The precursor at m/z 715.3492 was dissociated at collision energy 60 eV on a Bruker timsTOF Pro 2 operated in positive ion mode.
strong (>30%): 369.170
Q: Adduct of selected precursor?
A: [2M+Na]+
Q: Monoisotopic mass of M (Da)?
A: 346.1805
Q: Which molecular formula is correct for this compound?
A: C18H23FN4O2
